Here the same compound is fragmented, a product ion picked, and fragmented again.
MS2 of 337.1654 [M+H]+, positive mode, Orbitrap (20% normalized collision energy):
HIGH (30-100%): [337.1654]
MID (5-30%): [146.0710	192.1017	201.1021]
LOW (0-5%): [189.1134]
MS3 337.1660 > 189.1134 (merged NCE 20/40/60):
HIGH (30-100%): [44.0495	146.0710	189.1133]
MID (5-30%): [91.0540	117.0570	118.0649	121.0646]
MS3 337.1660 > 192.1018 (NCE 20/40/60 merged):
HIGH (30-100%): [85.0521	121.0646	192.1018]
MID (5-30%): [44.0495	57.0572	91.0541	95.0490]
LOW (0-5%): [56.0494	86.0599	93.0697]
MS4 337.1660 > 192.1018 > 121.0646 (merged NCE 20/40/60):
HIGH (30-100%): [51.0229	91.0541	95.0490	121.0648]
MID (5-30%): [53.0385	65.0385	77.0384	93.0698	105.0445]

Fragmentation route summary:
C19H21N4O2+ -(C9H8O2)-> C10H13N4+
C19H21N4O2+ -(C8H7N3)-> C11H14NO2+ -(C3H5NO)-> C8H9O+
- Composition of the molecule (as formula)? C19H20N4O2
- Any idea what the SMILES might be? Cc1ccccc1OCC(=O)NCCn1ccc(-c2ccccn2)n1
